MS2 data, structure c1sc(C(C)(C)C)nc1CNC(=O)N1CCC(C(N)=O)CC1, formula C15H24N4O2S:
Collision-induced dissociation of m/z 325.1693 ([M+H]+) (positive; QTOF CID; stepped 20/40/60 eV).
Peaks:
* 67.0548 ... 2
* 70.9954 ... 8
* 84.0812 ... 9
* 98.0067 ... 35
* 110.0610 ... 3
* 112.0224 ... 3
* 112.0766 ... 27
* 127.0873 ... 3
* 129.1032 ... 45
* 154.0694 ... 100
* 156.0655 ... 6
* 197.0751 ... 99
* 199.0719 ... 6
* 325.1700 ... 27
Collision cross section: 176.5
